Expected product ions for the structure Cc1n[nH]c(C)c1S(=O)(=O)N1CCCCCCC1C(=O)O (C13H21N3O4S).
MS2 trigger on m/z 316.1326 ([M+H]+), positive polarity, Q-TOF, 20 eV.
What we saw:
Product m/z;INTENSITY;label
97.0766;0.069;C5H9N2+
112.1124;0.534;C7H14N+
158.1181;0.084;C8H16NO2+
159.0223;0.118;C5H7N2O2S+
192.0690;0.042;C7H14NO3S+
270.1275;0.411;C12H20N3O2S+
316.1333;1.000;C13H22N3O4S+
Ion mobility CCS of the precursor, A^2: 171.4
